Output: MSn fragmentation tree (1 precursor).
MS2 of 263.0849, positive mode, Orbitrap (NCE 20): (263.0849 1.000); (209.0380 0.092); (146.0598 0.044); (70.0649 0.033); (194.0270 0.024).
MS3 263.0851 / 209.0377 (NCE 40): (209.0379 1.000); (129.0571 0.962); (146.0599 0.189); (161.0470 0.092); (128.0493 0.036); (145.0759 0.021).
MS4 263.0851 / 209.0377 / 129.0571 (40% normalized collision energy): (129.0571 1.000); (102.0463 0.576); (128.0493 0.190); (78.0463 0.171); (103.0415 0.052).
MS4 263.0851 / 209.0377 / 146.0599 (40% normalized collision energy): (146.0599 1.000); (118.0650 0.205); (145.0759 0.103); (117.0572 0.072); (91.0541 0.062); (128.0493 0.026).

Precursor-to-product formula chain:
C13H15N2O2S+, minus C4H6 gives C9H9N2O2S+, minus H2NO2S gives C9H7N+
{"adduct": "[M+H]+", "formula": "C13H14N2O2S", "smiles": "O=S(=O)(NCC1CC1)c1ccc2ncccc2c1"}
